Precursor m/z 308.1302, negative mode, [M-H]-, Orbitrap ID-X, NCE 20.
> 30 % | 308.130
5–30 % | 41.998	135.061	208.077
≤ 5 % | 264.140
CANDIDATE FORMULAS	C16H20FNO4 (-0.5 ppm), C13H21F2NO5 (-4.2 ppm), C9H17F2N7O3 (+4.5 ppm), C11H24ClN5OS (-5.0 ppm); 17 CHNOPSFCl formulas within 5 ppm
FORMULA	C16H20FNO4
PRECURSOR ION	C16H19FNO4-
FRAGMENTS	208.077 C11H11FNO2-, 135.061 C9H8F-, 41.998 CNO-
SMILES	CC(C)(C)OC(=O)N1CC(C(=O)O)C(c2cccc(F)c2)C1
